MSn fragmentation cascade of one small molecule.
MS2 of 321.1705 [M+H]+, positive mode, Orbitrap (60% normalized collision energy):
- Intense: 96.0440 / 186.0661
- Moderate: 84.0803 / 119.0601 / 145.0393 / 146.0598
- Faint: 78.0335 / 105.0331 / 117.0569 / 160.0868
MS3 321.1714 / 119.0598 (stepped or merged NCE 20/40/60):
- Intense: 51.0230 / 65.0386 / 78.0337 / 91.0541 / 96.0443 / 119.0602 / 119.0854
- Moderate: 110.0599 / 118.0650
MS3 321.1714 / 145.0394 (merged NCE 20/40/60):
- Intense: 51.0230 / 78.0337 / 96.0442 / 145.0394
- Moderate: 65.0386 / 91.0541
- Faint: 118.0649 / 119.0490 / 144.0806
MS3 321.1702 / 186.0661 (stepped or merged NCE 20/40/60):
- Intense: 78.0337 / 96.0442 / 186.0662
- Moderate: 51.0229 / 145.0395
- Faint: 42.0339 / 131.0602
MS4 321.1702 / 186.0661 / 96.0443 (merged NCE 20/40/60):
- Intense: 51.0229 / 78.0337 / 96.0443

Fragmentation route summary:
C19H21N4O+, minus C9H13N gives C10H8N3O+
Best-fit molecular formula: C19H20N4O. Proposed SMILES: Cc1cc(C)c(NC(=O)c2cnn(-c3ccccn3)c2C)c(C)c1.
